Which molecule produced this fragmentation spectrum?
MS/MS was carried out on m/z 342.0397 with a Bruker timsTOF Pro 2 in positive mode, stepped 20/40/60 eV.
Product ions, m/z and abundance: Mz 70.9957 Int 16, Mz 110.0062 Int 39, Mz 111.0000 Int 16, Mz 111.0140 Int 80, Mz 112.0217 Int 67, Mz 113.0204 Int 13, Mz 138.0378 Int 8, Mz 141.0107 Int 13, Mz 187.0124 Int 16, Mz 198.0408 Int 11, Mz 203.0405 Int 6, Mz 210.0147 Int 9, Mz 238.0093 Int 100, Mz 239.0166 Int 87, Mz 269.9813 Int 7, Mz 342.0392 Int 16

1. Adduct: [M+H]+
2. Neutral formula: C15H16ClNO2S2
3. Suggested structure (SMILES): O=S(Cc1csc(COc2ccc(Cl)cc2)n1)CC1CC1
